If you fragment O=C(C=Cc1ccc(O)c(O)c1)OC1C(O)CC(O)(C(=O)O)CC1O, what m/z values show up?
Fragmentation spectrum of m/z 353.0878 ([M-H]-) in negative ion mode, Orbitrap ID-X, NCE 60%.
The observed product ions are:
strong (>30%): 191.0559 [C7H11O6-] 135.0451 [C8H7O2-] 93.0345 [C6H5O-]
medium (5-30%): 173.0454 [C7H9O5-] 134.0373 [C8H6O2-] 111.0452 [C6H7O2-] 85.0294 [C4H5O2-] 67.0188 [C4H3O-]
